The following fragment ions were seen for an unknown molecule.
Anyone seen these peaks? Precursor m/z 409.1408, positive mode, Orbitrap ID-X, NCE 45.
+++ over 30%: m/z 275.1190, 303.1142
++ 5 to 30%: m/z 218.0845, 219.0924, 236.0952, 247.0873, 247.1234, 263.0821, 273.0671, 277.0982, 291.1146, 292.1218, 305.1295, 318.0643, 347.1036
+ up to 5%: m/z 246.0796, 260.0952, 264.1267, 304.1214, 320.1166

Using [M+H]+, the arithmetic 409.1408 - 1.0073 gives 408.1335 Da for M.
Note: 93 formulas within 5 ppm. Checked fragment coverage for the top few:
C15H18ClFN10O -0.6 ppm, 96%
C15H20N8O4S +1.7 ppm, 100%
C22H20N2O6 +3.4 ppm, 100%
Result: C22H20N2O6 (+3.4 ppm, RDBE 14). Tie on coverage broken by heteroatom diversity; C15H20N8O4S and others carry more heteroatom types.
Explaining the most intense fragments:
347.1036 C20H15N2O4+, loss of C2H6O2
303.1142 C19H15N2O2+, loss of C3H6O4
277.0982 C17H13N2O2+, loss of C5H8O4
275.1190 C18H15N2O+, loss of C4H6O5
236.0952 C15H12N2O+, loss of C7H9O5
219.0924 C15H11N2+, loss of C7H10O6
218.0845 C15H10N2+, loss of C7H11O6
Give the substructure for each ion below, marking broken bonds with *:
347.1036 *C1c2cc3ccccc3nc2-c2cc3c(c(=O)n21)COC(=O)C3(O)CC
So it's CCC1(O)C(=O)OCc2c1cc1n(c2=O)C(OCCO)c2cc3ccccc3nc2-1, which fits C22H20N2O6.
Because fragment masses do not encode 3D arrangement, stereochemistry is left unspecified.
